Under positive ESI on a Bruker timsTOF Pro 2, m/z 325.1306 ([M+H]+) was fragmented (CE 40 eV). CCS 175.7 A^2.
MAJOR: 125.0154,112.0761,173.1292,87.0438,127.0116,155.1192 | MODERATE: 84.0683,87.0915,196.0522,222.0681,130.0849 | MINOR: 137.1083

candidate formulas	C14H17FN4O4 (-0.2 ppm), C16H21ClN2O3 (-2.3 ppm), C15H13FN8 (-4.3 ppm), C12H22FN2O5P (-5.3 ppm), C10H13FN10O2 (+8.1 ppm); 48 CHNOPSFCl formulas within 10 ppm
formula	C16H21ClN2O3
rdbe	7
smiles	O=C(O)CCCN1CCN(C(=O)Cc2ccc(Cl)cc2)CC1
